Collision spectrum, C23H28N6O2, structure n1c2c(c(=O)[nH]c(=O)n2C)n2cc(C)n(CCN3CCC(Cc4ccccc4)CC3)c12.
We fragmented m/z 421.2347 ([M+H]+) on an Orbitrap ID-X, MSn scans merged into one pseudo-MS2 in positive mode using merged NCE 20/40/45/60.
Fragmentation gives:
**INTENSE, above 30% of base peak** 91.054; 202.159
**MODERATE, 5-30%** 56.049; 58.065; 84.081; 96.081; 110.096; 421.233
**FAINT, below 5%** 65.038; 69.057; 117.070
